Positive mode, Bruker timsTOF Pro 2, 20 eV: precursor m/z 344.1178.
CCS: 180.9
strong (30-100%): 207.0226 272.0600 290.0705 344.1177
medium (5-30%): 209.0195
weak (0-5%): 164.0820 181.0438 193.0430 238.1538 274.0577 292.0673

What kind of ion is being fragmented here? [M+H]+
Exact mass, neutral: 343.1103
Formula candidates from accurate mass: C16H17N5O2S (+0.7 ppm), C8H16ClF2N9O2 (+6.3 ppm), C8H13F4N9O2 (-6.7 ppm), C12H20ClF6NO (-9.4 ppm); 69 CHNOPSFCl formulas within 10 ppm
Predicted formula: C16H17N5O2S
Main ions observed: 290.0705 C12H12N5O2S+; 272.0600 C12H10N5OS+; 207.0226 C9H7N2O2S+; 164.0820 C8H10N3O+
Write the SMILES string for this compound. Cc1sc2ncc(C(=O)Nc3ccnn3CC3CC3)c(=O)n2c1C
